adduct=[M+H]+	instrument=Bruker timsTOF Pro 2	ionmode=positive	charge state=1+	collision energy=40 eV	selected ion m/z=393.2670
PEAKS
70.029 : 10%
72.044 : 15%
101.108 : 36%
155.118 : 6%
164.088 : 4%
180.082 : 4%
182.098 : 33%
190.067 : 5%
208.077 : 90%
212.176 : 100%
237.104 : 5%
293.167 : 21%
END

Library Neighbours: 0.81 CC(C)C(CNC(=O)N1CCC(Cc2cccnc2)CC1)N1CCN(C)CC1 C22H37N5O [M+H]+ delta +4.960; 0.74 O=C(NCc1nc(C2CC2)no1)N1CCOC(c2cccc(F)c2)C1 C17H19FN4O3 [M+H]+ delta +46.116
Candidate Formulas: C21H33FN4O2 (+2.5 ppm), C21H36N4OS (-3.2 ppm), C21H41FOS2 (+3.7 ppm), C16H33F5N4O (+5.8 ppm), C26H33FN2 (-7.8 ppm); 33 CHNOPSFCl formulas within 10 ppm
Formula: C21H33FN4O2
Fragments: 212.176 C11H22N3O+, 208.077 C11H11FNO2+, 101.108 C5H13N2+
Groups: tertiary amine; urea; benzene ring; piperazine; morpholine; aryl fluoride
Smiles: CC(C)C(CNC(=O)N1CCOC(c2cccc(F)c2)C1)N1CCN(C)CC1
